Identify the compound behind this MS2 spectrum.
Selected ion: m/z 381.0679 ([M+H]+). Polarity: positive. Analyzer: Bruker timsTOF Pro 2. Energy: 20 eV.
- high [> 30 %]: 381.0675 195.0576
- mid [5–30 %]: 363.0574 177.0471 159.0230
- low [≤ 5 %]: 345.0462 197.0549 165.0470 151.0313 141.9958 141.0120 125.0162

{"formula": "C17H17ClN2O4S", "groups": "carboxylic acid; amide; benzene ring; thiazole; aryl chloride", "smiles": "O=C(O)c1csc(CNC(=O)C2(c3cccc(Cl)c3)CCOCC2)n1", "name": "2-({[4-(3-chlorophenyl)oxan-4-yl]formamido}methyl)-1,3-thiazole-4-carboxylic acid"}
